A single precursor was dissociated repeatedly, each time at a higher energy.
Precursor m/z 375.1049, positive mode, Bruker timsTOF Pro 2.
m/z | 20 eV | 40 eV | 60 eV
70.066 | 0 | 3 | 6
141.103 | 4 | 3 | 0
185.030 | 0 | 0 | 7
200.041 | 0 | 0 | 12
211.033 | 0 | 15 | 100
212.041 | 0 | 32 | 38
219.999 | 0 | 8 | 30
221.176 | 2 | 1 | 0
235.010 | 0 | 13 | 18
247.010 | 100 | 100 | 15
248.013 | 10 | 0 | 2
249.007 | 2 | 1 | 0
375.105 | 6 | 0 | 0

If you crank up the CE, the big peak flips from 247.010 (C12H8ClN2S+) to 211.033 (C12H7N2S+).
- Fragmented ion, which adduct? [M+H]+
- Fragment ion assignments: 247.010 C12H8ClN2S+, 235.010 C11H8ClN2S+, 211.033 C12H7N2S+
- Predicted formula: C18H19ClN4OS
- Molecular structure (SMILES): CNC(=O)C1CCCN1Cc1c(-c2ccc(Cl)cc2)nc2sccn12
